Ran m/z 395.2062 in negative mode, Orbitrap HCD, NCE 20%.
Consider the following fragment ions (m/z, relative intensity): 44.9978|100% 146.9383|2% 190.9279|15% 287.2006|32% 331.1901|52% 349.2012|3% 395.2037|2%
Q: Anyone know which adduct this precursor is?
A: [M+HCOO]-
Q: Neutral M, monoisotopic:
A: 350.2093
Q: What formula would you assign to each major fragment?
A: 331.1901 C20H27O4-; 287.2006 C19H27O2-; 44.9978 CHO2-
Q: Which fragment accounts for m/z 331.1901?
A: C20H27O4-
Q: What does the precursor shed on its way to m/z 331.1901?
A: CH4O3
Q: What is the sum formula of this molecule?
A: C20H30O5
Q: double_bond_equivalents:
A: 6
Q: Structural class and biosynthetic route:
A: Terpenoids; Diterpenoids; Labdane diterpenoids
Q: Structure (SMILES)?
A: C=C1CCC2C(C)(CO)C(O)CCC2(C)C1CC=C1C(=O)OCC1O
Q: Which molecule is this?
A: Andrographolide
